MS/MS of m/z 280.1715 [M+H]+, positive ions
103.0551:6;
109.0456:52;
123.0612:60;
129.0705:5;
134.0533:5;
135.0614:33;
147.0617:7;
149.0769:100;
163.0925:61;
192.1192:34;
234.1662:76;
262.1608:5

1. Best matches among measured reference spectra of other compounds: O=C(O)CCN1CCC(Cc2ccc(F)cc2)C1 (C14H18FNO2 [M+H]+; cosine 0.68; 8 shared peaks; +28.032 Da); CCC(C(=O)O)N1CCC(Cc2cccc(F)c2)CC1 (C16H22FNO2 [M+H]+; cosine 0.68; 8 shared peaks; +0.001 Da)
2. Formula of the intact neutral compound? C16H22FNO2
3. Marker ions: 109.0456 = fluorobenzyl
4. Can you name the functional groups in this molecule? amide, alcohol, benzene ring, aryl fluoride
5. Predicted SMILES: CC(C)(O)C(=O)N1CCCC(c2ccc(F)cc2)CC1
6. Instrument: Bruker timsTOF Pro 2
7. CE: 40 eV
8. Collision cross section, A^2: 167.0
